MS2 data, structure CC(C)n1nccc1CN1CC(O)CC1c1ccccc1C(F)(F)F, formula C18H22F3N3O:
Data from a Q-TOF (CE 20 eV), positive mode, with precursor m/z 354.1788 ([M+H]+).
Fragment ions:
{81.045: 13 [C4H5N2+], 123.092: 100 [C7H11N2+], 230.079: 3 [C11H11F3NO+], 312.132: 6 [C15H17F3N3O+], 354.179: 44 [C18H23F3N3O+]}
CCS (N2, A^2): 174.4
